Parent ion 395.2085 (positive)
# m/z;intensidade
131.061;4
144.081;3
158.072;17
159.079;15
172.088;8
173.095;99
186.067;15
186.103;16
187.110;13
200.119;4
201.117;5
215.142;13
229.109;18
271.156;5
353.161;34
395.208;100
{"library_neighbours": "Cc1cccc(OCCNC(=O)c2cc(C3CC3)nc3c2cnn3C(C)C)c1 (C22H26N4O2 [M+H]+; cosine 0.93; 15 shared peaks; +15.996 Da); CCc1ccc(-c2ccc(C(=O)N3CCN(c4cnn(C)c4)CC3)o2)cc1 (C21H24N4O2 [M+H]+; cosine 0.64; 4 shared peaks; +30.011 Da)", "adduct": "[M+H]+", "neutral_mass": "394.2005", "formula": "C22H26N4O3", "fragments": "353.161 C19H21N4O3+; 229.109 C12H13N4O+; 158.072 C9H8N3+", "neutral_losses": "C3H6 (propene) to 353.161", "smiles": "c1cc(OCCNC(=O)c2cc(C3CC3)nc3c2cnn3C(C)C)ccc1OC", "instrument": "Bruker timsTOF Pro 2", "collision_energy": "20/40/60 eV combined", "ccs": "196.7"}
